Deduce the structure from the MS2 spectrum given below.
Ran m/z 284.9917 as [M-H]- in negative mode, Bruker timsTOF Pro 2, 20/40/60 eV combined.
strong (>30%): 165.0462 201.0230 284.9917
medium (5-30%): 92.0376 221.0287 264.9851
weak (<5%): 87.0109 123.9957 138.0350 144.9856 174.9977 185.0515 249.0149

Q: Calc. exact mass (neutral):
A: 285.9979
Q: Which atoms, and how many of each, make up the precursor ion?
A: C11H7ClFN2O2S-
Q: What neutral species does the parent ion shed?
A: FH (hydrogen fluoride) to 264.9851
Q: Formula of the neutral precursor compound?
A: C11H8ClFN2O2S
Q: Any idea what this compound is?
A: 2-chloro-6-fluoro-N-(pyridin-4-yl)benzene-1-sulfonamide
Q: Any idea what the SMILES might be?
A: O=S(=O)(Nc1ccncc1)c1c(F)cccc1Cl
